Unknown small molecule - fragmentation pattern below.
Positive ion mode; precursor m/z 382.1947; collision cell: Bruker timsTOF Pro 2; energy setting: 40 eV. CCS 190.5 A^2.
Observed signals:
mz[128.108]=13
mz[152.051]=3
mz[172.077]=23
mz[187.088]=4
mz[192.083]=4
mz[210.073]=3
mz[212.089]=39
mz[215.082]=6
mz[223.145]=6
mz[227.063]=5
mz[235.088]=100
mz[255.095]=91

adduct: [M+H]+
formula: C19H25F2N3O3
smiles: O=C(NC1CCN(c2ccccc2OC(F)F)C1)N1CC2(CCCOC2)C1
